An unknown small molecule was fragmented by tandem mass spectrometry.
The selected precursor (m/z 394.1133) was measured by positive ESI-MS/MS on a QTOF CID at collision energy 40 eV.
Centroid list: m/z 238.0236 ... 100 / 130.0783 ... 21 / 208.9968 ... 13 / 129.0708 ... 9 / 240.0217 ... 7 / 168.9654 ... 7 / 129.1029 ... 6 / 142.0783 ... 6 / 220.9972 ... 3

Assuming [M+H]+, subtracting the adduct gives 394.1133 - 1.0073 = 393.1060 Da for the neutral.
Elemental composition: C18H24BrN3O2, +2.1 ppm, RDBE 8.
Fragment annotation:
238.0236 C11H13BrN+, loss of C7H12N2O2
208.9968 C10H10Br+, loss of C8H15N3O2
168.9654 C7H6Br+, loss of C11H19N3O2
130.0783 C10H10+, loss of C8H15BrN3O2
129.0708 C10H9+, loss of C8H16BrN3O2
Answer: C18H24BrN3O2, O=C(CN1CCCC1c1cccc(Br)c1)NCC(=O)N1CCCC1
Stereochemistry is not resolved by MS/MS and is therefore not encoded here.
